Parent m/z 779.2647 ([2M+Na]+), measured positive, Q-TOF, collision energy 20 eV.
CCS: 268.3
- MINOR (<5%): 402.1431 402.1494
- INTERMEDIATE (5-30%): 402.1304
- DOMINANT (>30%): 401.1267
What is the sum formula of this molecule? C17H22N4O4S
What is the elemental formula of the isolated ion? C34H44N8NaO8S2+
